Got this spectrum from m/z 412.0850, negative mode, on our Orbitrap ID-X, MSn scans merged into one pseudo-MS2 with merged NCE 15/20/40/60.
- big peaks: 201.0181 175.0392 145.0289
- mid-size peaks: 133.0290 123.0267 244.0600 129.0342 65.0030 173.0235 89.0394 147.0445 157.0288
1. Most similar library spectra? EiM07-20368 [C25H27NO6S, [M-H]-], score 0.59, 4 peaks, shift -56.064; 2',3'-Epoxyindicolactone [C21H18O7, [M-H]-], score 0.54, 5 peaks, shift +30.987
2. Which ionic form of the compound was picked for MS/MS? [M-H]-
3. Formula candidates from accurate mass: C21H20Cl2F3N (-0.5 ppm), C16H26Cl2FN3S2 (-1.6 ppm), C21H19NO6S (-2.5 ppm); 111 CHNOPSFCl formulas within 5 ppm
4. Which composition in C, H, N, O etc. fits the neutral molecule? C21H19NO6S
5. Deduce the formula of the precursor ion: C21H18NO6S-
6. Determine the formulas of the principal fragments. 201.0181 C11H5O4-, 175.0392 C10H7O3-, 145.0289 C9H5O2-, 133.0290 C8H5O2-, 123.0267 C7H7S-
7. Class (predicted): Organic acids and derivatives / Carboxylic acids and derivatives
8. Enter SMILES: O=C(Cc1cc(=O)oc2cc(O)ccc12)NC(CSCc1ccccc1)C(=O)O
9. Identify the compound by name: EiM07-29661
